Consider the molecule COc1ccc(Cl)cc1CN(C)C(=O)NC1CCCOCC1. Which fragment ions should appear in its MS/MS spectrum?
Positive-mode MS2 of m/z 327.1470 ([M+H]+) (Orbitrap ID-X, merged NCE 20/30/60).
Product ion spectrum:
above 30% of base peak: 155.026 [C8H8ClO+], 125.015 [C7H6Cl+]
5-30%: 186.068 [C9H13ClNO+], 127.031 [C7H8Cl+], 327.146 [C16H24ClN2O3+], 143.026 [C7H8ClO+], 91.054 [C7H7+], 153.021
below 5%: 89.038 [C7H5+], 141.010 [C7H6ClO+]
